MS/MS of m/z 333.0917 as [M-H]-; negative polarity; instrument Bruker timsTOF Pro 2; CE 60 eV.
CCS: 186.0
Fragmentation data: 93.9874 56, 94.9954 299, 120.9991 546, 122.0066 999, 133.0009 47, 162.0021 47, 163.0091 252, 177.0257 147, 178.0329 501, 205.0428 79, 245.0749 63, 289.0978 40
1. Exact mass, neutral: 334.0987
2. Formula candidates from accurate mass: C16H18N2O4S (+0.7 ppm), C12H21ClF2O6 (-1.5 ppm), C19H20ClFS (+9.4 ppm); 85 CHNOPSFCl formulas within 10 ppm
3. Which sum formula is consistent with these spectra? C16H18N2O4S
4. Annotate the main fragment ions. 245.0749 C13H13N2OS-, 178.0329 C9H8NOS-, 177.0257 C9H7NOS-, 162.0021 C8H4NOS-, 133.0009 C7H3NS-, 122.0066 C6H4NS-, 120.9991 C6H3NS-
5. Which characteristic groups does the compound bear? carboxylic acid; amide; lactam; thioether; benzene ring; piperidine
6. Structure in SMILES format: CC1Sc2ccc(C(=O)N3CCCC(C(=O)O)C3)cc2NC1=O
7. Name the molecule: 1-(2-methyl-3-oxo-3,4-dihydro-2H-1,4-benzothiazine-6-carbonyl)piperidine-3-carboxylic acid
